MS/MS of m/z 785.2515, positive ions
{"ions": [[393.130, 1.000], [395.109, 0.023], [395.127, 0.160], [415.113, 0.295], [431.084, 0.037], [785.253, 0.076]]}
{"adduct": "[2M+H]+", "formula": "C19H24N2O3S2", "precursor_ion": "C38H49N4O6S4+", "instrument": "Bruker timsTOF Pro 2", "collision_energy": "20 eV", "ccs": "269.4"}
